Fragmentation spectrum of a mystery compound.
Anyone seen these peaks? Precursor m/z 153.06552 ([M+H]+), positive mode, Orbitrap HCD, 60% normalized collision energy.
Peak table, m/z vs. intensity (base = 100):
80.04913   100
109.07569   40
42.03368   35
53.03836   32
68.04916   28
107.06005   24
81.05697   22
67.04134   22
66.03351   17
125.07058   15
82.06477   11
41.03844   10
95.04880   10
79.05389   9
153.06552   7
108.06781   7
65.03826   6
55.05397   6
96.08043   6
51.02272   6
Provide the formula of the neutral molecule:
C7H8N2O2
Can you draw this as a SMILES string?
Cc1cc(C(=O)O)c(C)nn1
